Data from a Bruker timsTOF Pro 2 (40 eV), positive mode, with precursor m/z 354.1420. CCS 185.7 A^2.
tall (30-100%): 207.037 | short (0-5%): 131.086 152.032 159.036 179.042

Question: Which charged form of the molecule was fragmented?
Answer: [M+H]+
Question: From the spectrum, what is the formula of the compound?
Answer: C20H17F2N3O
Question: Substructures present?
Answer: amide; benzene ring; pyrrolidine; pyrazole; aryl fluoride
Question: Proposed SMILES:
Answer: O=C(c1ccn(-c2ccc(F)cc2F)n1)N1CCC(c2ccccc2)C1
